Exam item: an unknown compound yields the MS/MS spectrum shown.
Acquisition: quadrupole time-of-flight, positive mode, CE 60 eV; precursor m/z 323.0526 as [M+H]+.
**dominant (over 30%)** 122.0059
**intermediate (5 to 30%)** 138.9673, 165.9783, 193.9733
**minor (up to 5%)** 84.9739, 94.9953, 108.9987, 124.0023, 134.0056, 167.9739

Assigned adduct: [M+H]+. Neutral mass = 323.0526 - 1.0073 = 322.0453 Da.
Q: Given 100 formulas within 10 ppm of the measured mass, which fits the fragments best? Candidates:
C12H14ClF2N2O2P +1.2 ppm, 100%
C14H14N2O3S2 +2.3 ppm, 100%
C11H10ClF3N4O2 +2.8 ppm, 97%
C10H10F3N4O3P +3.3 ppm, 99%
C10H13F2N4O2PS -3.6 ppm, 100%
Tied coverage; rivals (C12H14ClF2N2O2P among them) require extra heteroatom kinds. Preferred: C14H14N2O3S2, +2.3 ppm, RDBE 9.
Sub-formulas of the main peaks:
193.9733 C8H4NOS2+, loss of C6H11NO2
165.9783 C7H4NS2+, loss of C7H11NO3
Fragmentation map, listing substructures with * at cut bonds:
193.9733 *C(=O)c1csc(-c2cccs2)n1
165.9783 *c1csc(-c2cccs2)n1
The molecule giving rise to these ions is O=C(O)C1CCN(C(=O)c2csc(-c3cccs3)n2)CC1 (C14H14N2O3S2).
